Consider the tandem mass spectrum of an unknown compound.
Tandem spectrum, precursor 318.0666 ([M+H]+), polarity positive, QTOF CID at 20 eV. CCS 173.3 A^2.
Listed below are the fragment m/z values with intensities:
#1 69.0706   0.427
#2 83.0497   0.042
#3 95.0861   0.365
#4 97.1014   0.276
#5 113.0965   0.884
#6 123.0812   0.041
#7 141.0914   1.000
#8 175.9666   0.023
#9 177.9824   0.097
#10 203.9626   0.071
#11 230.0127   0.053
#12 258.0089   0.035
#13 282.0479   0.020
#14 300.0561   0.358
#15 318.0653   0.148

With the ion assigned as [M+H]+, the free molecule has mass 318.0666 - 1.0073 = 317.0593.
Considering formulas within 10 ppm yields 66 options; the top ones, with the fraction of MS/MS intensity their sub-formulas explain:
C11H16N3O4PS -1.9 ppm, 98%
C14H17Cl2NO3 +2.4 ppm, 99%
C13H17ClNO4P +3.0 ppm, 100%
C11H13F5NO2P -3.4 ppm, 99%
C9H16FNO8S +4.0 ppm, 99%
Fragment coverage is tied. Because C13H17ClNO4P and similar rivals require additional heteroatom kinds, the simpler C14H17Cl2NO3 is chosen (+2.4 ppm; RDBE 6).
Annotated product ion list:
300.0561 C14H16Cl2NO2+, loss of water (H2O)
177.9824 C6H6Cl2NO+, loss of C8H12O2
141.0914 C8H13O2+, loss of C6H5Cl2NO
113.0965 C7H13O+, loss of C7H5Cl2NO2
97.1014 C7H13+, loss of C7H5Cl2NO3
95.0861 C7H11+, loss of C7H7Cl2NO3
69.0706 C5H9+, loss of C9H9Cl2NO3
The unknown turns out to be N-(3,5-dichloro-2-hydroxyphenyl)-2,6-dimethyloxane-4-carboxamide; its formula is C14H17Cl2NO3 and its SMILES is CC1CC(C(=O)Nc2cc(Cl)cc(Cl)c2O)CC(C)O1.
